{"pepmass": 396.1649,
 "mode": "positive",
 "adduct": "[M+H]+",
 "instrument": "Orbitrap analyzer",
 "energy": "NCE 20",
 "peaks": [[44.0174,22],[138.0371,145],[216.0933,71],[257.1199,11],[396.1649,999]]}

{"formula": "C21H22FN5S", "fragments": "216.0933 C12H11FN3+, 138.0371 C7H8NS+", "groups": "tertiary amine; benzene ring; piperazine; thiazole; pyrimidine; aryl fluoride", "smiles": "Fc1c(-c2ccccc2)ncnc1N1CCN(Cc2csc(C3CC3)n2)CC1"}
